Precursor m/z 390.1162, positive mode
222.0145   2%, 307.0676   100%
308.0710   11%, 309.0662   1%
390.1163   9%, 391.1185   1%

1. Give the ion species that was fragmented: [M+H]+
2. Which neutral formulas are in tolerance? C13H17F2N7O3S (+1.9 ppm), C18H20ClN5OS (+3.1 ppm), C15H16ClN9O2 (-6.7 ppm), C16H24NO6PS (+7.0 ppm); 142 CHNOPSFCl formulas within 10 ppm
3. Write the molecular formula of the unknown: C18H20ClN5OS
4. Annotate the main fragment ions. 307.0676 C15H16ClN2OS+
5. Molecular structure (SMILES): Cn1ncnc1C1COCCN1Cc1csc(Cc2ccc(Cl)cc2)n1
6. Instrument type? Bruker timsTOF Pro 2
7. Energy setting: 20 eV
8. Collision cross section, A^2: 184.2
